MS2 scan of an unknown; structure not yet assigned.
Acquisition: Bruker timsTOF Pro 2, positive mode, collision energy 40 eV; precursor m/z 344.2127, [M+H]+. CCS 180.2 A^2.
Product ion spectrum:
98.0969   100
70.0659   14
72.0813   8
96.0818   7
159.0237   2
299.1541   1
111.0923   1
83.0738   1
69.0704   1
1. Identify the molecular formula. C15H29N5O2S
2. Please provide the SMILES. S(=O)(=O)(c1cn(C)c(C)n1)N(CCN(C)C)C1CCN(C)CC1
